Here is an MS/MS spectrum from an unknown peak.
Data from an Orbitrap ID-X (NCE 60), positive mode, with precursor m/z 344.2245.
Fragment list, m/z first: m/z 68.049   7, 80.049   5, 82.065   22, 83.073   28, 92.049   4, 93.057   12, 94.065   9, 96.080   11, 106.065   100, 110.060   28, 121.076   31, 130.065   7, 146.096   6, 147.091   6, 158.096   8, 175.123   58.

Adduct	[M+H]+
Neutral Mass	343.2172
Fragments	175.123 C11H15N2+; 121.076 C7H9N2+; 106.065 C7H8N+
Formula	C19H26FN5
Rdbe	9
Smiles	CC(C)c1ncnc(N(C)C2CCCN(Cc3ccccn3)C2)c1F
